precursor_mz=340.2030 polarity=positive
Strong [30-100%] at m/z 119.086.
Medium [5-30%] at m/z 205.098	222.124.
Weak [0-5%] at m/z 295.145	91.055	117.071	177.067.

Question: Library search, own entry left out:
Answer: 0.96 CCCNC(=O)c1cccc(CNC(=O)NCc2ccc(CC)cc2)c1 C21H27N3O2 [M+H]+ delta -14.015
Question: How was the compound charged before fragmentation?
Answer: [M+H]+
Question: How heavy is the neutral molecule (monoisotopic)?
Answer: 339.1947
Question: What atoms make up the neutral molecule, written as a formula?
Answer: C20H25N3O2
Question: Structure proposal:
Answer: CCNC(=O)c1cccc(CNC(=O)NCc2ccc(CC)cc2)c1
Question: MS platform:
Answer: Bruker timsTOF Pro 2
Question: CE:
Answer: 20 eV
Question: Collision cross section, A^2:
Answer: 184.0
